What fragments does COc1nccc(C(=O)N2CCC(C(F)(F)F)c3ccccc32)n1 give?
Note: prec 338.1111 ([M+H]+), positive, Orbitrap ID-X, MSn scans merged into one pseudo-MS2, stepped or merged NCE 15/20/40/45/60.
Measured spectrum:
mass|Abund
338.1109|100
109.0393|71
95.0238|26
82.0284|13
81.0444|9
66.0336|9
264.0629|9
52.0181|8
281.0897|8
54.0337|7
40.0182|6
68.0129|5
